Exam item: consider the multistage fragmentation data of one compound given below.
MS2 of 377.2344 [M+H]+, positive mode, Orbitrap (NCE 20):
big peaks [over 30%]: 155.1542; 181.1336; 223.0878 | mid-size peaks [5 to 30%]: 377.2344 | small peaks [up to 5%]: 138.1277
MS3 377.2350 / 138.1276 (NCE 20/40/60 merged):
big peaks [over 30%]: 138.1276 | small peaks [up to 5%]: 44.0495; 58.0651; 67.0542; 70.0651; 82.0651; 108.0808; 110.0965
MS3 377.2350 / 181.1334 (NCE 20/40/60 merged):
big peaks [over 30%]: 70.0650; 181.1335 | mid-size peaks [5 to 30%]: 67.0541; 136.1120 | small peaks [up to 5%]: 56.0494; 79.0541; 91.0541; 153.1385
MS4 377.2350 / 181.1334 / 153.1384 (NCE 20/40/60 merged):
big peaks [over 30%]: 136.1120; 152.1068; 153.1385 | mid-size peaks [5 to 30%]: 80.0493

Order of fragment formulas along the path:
C20H30FN4O2+, minus C11H14FN3O2 gives C9H16N+
C20H30FN4O2+, minus C10H13FN2O gives C10H17N2O+, minus CO gives C9H17N2+
{"formula": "C20H29FN4O2", "smiles": "O=C(Nc1cc(F)cc(N2CCOCC2)c1)N1CCC(C2CCCN2)CC1"}
